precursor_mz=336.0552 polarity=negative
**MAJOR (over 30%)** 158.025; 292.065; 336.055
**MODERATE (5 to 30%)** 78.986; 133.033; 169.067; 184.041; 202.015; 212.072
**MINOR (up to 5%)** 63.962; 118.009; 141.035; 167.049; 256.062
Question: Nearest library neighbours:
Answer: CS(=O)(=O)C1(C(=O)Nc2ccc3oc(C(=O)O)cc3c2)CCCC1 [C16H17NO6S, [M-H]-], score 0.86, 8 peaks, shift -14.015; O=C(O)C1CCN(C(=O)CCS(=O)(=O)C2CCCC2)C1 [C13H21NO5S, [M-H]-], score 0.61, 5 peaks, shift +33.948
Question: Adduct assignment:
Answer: [M-H]-
Question: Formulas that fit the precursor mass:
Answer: C15H15NO6S (+1.4 ppm), C14H18Cl2FNO3 (-6.8 ppm), C11H17ClN3O5P (+9.0 ppm), C14H8ClN9 (+10.0 ppm); 94 CHNOPSFCl formulas within 10 ppm
Question: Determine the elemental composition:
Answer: C15H15NO6S
Question: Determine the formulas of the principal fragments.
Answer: 292.065 C14H14NO4S-, 202.015 C10H4NO4-, 158.025 C9H4NO2-, 133.033 C5H9O2S-, 78.986 CH3O2S-
Question: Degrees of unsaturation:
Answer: 9
Question: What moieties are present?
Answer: carboxylic acid; amide; sulfone; benzene ring; furan
Question: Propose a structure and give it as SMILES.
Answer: O=C(O)c1cc2cc(NC(=O)C3(S(C)(=O)=O)CCC3)ccc2o1
Question: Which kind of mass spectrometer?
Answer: Bruker timsTOF Pro 2
Question: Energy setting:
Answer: stepped 20/40/60 eV
Question: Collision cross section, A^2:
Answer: 178.7
